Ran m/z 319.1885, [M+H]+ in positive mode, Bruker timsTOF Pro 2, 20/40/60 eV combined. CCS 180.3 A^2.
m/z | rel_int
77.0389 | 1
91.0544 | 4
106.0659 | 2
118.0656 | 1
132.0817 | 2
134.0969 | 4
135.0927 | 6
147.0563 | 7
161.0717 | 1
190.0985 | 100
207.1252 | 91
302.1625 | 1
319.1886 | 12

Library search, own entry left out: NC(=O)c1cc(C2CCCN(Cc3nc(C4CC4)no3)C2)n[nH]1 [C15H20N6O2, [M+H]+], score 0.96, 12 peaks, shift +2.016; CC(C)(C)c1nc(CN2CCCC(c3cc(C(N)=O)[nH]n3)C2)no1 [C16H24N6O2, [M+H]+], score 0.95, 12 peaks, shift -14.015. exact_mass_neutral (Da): 318.1804. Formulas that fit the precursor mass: C20H27FS (-1.7 ppm), C15H22N6O2 (+2.5 ppm), C17H31ClOS (+8.8 ppm); 25 CHNOPSFCl formulas within 10 ppm. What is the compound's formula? C15H22N6O2. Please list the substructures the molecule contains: amide; tertiary amine; piperidine; pyrazole. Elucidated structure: CC(C)c1noc(CN2CCCC(c3cc(C(N)=O)[nH]n3)C2)n1.
